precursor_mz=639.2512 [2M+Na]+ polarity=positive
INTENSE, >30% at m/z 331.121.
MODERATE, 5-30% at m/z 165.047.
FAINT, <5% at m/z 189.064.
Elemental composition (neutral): C14H20N4O2S
Assign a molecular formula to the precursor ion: C28H40N8NaO4S2+
Label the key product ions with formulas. 165.047 C6H10N2NaS+
Inferred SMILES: CCC(NC(=O)Nc1cc(C(C)(C)C)on1)c1nccs1
Instrument: Bruker timsTOF Pro 2
CE: 20/40/60 eV combined
CCS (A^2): 266.7
